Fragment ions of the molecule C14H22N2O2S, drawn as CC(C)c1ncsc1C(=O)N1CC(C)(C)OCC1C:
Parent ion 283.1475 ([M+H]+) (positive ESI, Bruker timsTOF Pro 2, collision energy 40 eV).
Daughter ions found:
M/Z: 283.1478; 225.1079; 222.1489; 194.1543; 154.0327; 130.1231; 128.1076; 128.0530; 127.0212; 126.0377; 113.0296; 100.1124; 99.0267; 98.0606; 93.0342; 70.0651
Abund: 100; 8; 11; 41; 50; 25; 53; 27; 9; 23; 7; 20; 28; 74; 10; 8
